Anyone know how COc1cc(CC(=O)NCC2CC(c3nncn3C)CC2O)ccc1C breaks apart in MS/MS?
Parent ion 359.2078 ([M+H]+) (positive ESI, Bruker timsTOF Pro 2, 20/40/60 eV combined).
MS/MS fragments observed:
Ion m/z	Abundance	assignment
77.039	8.4	C6H5+
79.054	10.0	C6H7+
84.056	13.7	C3H6N3+
91.055	3.3	C7H7+
97.065	3.2	C6H9O+
103.055	3.5	C8H7+
105.070	5.8	C8H9+
120.058	6.5	C6H6N3+
121.069	2.7
134.072	3.2	C7H8N3+
135.081	46.2	C9H11O+
146.072	5.7	C8H8N3+
147.079	11.6	C10H11O+
150.103	7.2	C8H12N3+
162.103	90.4	C9H12N3+
179.130	47.1	C9H15N4+
180.113	8.9	C9H14N3O+
197.140	29.8	C9H17N4O+
341.197	25.8	C19H25N4O2+
359.209	100.0	C19H27N4O3+
